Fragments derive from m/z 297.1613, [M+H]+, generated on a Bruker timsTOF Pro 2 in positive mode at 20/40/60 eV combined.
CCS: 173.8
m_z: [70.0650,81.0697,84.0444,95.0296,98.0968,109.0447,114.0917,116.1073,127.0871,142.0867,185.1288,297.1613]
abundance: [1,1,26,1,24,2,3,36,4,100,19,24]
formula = C15H21FN2O3
smiles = CC1CN(C(=O)NCCOc2ccc(F)cc2)CC(C)O1
